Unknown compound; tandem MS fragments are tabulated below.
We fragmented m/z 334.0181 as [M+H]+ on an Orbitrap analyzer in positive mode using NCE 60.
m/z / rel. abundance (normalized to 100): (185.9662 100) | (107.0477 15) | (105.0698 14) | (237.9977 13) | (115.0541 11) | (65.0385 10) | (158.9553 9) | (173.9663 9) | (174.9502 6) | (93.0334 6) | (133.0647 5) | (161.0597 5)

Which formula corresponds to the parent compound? C14H12BrN3O2
functional_groups: furan; pyrimidine; aryl bromide
Molecular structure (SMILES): Brc1cnc(NCC(c2ccco2)c2ccco2)nc1
Proper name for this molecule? N-[2,2-Bis(furan-2-yl)ethyl]-5-bromopyrimidin-2-amine
